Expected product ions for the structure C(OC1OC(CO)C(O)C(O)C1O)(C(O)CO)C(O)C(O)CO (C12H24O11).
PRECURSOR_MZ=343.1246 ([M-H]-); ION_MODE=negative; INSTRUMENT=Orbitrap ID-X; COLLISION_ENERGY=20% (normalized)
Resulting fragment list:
59.0136	57	C2H3O2-
71.0136	37	C3H3O2-
89.0242	100	C3H5O3-
101.0242	47	C4H5O3-
113.0243	29	C5H5O3-
119.0348	30	C4H7O4-
179.0557	68	C6H11O6-
343.1236	53	C12H23O11-
